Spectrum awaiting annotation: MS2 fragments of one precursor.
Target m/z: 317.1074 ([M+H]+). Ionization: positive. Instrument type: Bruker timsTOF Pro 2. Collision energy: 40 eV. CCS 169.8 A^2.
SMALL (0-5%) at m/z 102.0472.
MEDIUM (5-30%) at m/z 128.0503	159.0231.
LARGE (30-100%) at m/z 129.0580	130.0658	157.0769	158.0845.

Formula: C15H16N4O2S
Groups: sulfonamide; benzene ring; pyridine; pyrazole
Smiles: CCn1cc(S(=O)(=O)N(C)c2ccc3ccccc3n2)cn1
